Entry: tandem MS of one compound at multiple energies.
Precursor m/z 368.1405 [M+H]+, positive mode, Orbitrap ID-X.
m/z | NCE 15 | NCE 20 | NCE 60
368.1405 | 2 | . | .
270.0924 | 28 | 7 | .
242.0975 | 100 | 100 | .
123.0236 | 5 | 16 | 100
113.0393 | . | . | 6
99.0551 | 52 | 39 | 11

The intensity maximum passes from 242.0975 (C15H13FNO+) at low energy to 123.0236 (C7H4FO+) at high energy.
{"fragments": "270.0924 C16H13FNO2+; 242.0975 C15H13FNO+; 123.0236 C7H4FO+; 99.0551 C4H7N2O+", "formula": "C20H18FN3O3", "smiles": "N(C(=O)C(Cc1ccccc1)NC(=O)c1cccc(F)c1)c1cc(C)on1"}
